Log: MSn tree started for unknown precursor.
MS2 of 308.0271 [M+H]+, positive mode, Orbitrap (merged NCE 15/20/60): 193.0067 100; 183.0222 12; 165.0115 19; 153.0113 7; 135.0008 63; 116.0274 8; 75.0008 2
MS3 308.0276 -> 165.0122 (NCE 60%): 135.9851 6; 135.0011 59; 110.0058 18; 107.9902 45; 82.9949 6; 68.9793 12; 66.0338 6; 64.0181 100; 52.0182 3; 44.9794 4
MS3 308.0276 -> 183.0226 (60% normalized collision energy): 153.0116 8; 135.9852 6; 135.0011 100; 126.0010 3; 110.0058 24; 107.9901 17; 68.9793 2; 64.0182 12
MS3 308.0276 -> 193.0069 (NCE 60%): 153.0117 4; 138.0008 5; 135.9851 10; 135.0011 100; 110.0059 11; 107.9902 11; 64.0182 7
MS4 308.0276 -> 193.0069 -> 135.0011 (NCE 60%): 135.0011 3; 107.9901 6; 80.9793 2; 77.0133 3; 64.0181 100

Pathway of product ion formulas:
C11H10N5O2S2+ -(C4H5N3OS)-> C7H5N2OS+
C11H10N5O2S2+ -(C3H5N3S)-> C8H5N2O2S+ -(C2H2O2)-> C6H3N2S+
1. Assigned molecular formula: C11H9N5O2S2
2. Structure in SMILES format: Cc1nnc(NC(=O)Cn2cnc3sccc3c2=O)s1
